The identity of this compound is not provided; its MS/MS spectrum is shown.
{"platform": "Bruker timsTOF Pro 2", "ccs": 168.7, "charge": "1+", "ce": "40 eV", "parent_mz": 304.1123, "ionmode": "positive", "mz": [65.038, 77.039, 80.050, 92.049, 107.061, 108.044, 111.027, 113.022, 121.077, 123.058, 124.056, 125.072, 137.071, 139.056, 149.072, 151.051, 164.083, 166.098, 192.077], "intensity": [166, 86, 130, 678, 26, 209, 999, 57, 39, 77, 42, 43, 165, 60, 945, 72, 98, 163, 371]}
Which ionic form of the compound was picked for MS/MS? [M+H]+
Which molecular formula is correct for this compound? C15H17N3O2S
Deduced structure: CC(C(=O)N1CCc2c(ncn(C)c2=O)C1)c1cccs1
Which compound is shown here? 3-methyl-7-[2-(thiophen-2-yl)propanoyl]-3H,4H,5H,6H,7H,8H-pyrido[3,4-d]pyrimidin-4-one
